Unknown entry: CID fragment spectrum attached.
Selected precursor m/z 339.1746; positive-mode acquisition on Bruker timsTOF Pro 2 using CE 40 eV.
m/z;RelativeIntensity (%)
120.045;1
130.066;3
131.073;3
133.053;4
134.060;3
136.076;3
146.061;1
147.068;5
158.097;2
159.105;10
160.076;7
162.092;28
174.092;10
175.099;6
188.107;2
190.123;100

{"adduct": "[M+H]+", "neutral_mass": "338.1664", "precursor_ion": "C17H27N2O3S+", "formula": "C17H26N2O3S", "groups": "methoxy; secondary amine; aniline nitrogen; benzene ring; piperidine", "smiles": "COc1ccccc1N1CCCC(NC2CCCS(=O)(=O)C2)C1"}
